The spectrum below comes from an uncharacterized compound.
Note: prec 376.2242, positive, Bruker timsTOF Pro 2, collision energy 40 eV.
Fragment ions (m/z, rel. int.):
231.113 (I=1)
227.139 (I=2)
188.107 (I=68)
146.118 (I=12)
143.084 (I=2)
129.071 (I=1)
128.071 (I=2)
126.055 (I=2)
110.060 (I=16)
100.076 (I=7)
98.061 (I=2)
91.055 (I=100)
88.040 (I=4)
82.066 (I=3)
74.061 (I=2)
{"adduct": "[M+H]+", "diagnostic_ions": "100.076 = methylene-morpholinium, 91.055 = benzyl/tropylium", "formula": "C20H29N3O4", "groups": "lactam; urea; benzene ring; morpholine", "smiles": "CCOCC1CN(C(=O)NC2CC(=O)N(Cc3ccccc3)C2C)CCO1"}
